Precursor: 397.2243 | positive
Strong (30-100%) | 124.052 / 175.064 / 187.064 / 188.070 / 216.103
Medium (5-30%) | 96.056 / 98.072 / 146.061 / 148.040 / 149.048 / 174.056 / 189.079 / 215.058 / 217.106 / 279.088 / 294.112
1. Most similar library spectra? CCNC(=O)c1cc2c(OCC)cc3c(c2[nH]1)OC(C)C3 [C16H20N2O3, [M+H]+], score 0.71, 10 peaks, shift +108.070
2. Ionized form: [M+H]+
3. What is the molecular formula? C22H28N4O3
4. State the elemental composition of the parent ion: C22H29N4O3+
5. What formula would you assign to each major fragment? 216.103 C13H14NO2+, 174.056 C10H8NO2+, 124.052 C5H6N3O+
6. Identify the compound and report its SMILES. c1(C(=O)Nc2cc(C)nn2C(C)(C)C)cc2c(OCC)cc3c(c2[nH]1)OC(C)C3
7. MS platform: Bruker timsTOF Pro 2
8. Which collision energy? 60 eV
9. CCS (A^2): 210.2
